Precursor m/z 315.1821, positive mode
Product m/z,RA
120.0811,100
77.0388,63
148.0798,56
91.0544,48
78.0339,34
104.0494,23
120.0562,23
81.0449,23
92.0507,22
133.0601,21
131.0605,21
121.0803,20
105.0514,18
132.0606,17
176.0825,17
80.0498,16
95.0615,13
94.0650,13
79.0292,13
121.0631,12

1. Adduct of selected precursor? [M+H]+
2. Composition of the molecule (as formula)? C17H22N4O2
3. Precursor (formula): C17H23N4O2+
4. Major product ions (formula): 120.0811 C8H10N+, 91.0544 C7H7+, 77.0388 C6H5+
5. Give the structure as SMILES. C#CC(NC(=O)c1ccc(N2CCCC2)nn1)C1CCOCC1
6. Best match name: N-[1-(oxan-4-yl)prop-2-yn-1-yl]-6-(pyrrolidin-1-yl)pyridazine-3-carboxamide
7. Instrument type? Bruker timsTOF Pro 2
8. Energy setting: 60 eV
9. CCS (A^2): 187.9
